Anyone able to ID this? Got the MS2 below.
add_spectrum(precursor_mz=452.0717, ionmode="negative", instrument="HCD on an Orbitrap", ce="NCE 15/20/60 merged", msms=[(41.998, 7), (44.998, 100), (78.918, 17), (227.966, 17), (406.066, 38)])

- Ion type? [M+HCOO]-
- State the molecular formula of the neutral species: C19H22BrNO4
- What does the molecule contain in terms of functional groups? amide, alcohol, methoxy, benzene ring, aryl bromide
- Write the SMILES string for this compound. COc1ccc(Br)c(C(=O)NCC(OCCO)c2ccc(C)cc2)c1
